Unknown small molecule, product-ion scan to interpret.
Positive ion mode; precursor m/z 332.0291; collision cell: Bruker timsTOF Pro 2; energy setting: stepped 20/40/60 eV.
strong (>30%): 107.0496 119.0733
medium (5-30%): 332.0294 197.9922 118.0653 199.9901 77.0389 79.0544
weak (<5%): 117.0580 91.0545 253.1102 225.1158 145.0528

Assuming [M+H]+, subtracting the adduct gives 332.0291 - 1.0073 = 331.0218 Da for the neutral.
The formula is C16H14BrNO2 (+3.1 ppm, RDBE 10).
Identify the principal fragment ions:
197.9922 C8H9BrN+, loss of C8H6O2
119.0733 C8H9N+, loss of C8H6BrO2
118.0653 C8H8N+, loss of C8H7BrO2
117.0580 C8H7N+, loss of C8H8BrO2
107.0496 C7H7O+, loss of C9H8BrNO
79.0544 C6H7+, loss of C10H8BrNO2
77.0389 C6H5+, loss of C10H10BrNO2; phenyl
Cleavage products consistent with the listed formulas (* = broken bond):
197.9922 *N1CCc2cc(Br)ccc21
119.0733 *c1ccc2c(c1)CCN2*
118.0653 *c1ccc2c(c1)CCN2*
117.0580 *c1ccc2c(c1)CCN2*
Conclusion: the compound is O=C(Cc1cccc(O)c1)N1CCc2cc(Br)ccc21, formula C16H14BrNO2.
